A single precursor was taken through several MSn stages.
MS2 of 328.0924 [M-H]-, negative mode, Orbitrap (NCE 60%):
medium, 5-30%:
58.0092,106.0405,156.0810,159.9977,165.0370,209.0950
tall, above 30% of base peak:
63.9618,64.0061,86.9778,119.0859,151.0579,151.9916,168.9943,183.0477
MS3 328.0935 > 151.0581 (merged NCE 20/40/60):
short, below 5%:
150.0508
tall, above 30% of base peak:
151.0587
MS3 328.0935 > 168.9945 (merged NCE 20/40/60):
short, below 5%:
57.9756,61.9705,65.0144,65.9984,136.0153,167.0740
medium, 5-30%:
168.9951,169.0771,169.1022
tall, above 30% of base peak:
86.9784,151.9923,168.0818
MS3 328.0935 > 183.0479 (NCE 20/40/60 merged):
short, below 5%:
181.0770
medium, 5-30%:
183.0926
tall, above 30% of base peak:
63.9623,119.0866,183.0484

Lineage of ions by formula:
C14H16F2N3O2S- -(C9H13F2)-> C5H3N3O2S-
C14H16F2N3O2S- -(C5H5F2N3)-> C9H11O2S-
{"formula": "C14H17F2N3O2S", "smiles": "Cc1cc(C)c(S(=O)(=O)Nc2c(C(F)F)n[nH]c2C)c(C)c1"}
